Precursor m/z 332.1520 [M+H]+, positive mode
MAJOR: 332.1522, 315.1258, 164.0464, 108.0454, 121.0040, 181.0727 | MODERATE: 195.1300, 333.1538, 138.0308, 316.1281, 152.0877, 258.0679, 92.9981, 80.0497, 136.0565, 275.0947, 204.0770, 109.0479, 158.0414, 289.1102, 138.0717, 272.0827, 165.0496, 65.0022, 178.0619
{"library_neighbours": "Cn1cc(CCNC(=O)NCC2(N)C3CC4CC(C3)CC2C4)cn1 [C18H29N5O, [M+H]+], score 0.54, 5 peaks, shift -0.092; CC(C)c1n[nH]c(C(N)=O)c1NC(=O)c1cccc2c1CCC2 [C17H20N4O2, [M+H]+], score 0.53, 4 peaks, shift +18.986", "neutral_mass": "331.1445", "candidate_formulas": "C16H18FN5O2 (+0.8 ppm), C13H22ClF4N3 (+2.7 ppm), C14H23FN3O3P (-4.2 ppm), C11H27ClN3O4P (+5.9 ppm); 42 CHNOPSFCl formulas within 10 ppm", "formula": "C16H18FN5O2", "fragments": "315.1258 C16H16FN4O2+, 195.1300 C11H16FN2+, 181.0727 C7H9N4O2+, 164.0464 C7H6N3O2+, 121.0040 C5HN2O2+", "groups": "amide; aniline nitrogen; benzene ring; piperazine; pyrazole; aryl fluoride", "smiles": "CC1CN(c2cccc(F)c2)CCN1C(=O)c1cc(C(N)=O)[nH]n1", "instrument": "Bruker timsTOF Pro 2", "collision_energy": "20/40/60 eV combined", "ccs": "182.7"}
